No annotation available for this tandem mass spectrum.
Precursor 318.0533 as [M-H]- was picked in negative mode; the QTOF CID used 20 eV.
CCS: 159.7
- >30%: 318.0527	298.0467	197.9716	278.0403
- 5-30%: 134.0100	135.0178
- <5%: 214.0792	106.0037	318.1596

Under [M-H]-, neutral M equals 318.0533 + 1.0073 = 319.0606 Da.
Elemental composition C12H12F3N3O2S (+1.1 ppm, RDBE 7), picked from 73 formulas within 10 ppm.
Given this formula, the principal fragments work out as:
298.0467 C12H10F2N3O2S-, loss of hydrogen fluoride (FH)
278.0403 C12H9FN3O2S-, loss of F2H2
197.9716 C4HF3N2O2S-, loss of C8H10N
135.0178 C4H2F3N2-, loss of C8H9NO2S
Annotated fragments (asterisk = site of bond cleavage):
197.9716 *S(=O)(=O)c1c[nH]nc1C(F)(F)F
135.0178 *c1c[nH]nc1C(F)(F)F
ID: Cc1ccc(C)c(NS(=O)(=O)c2c[nH]nc2C(F)(F)F)c1  FORMULA: C12H12F3N3O2S
